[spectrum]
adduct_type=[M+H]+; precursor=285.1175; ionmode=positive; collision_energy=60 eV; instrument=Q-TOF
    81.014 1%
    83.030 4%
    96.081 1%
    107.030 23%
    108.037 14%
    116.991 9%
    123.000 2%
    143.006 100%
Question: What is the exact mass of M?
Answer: 284.1092
Question: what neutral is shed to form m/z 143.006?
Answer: C7H14N2O
Question: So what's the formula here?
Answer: C14H18ClFN2O
Question: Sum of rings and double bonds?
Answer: 6
Question: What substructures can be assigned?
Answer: amide, tertiary amine, benzene ring, piperidine, aryl fluoride, aryl chloride
Question: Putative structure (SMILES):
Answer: NC(=O)CC1CCCN(Cc2ccc(Cl)cc2F)C1
